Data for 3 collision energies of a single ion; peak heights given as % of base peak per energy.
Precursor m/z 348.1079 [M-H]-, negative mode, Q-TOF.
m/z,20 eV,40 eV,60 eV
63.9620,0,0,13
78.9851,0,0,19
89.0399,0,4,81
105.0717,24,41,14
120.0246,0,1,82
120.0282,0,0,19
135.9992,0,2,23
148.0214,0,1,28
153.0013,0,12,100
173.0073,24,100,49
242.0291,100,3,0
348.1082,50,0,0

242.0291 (C10H9FNO3S-) rules the low-energy spectrum, and 153.0013 (C7H5O2S-) rules the high-energy one.
So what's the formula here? C18H20FNO3S. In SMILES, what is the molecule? Cc1cccc(CC(=O)NC(C)c2ccc(S(C)(=O)=O)c(F)c2)c1.
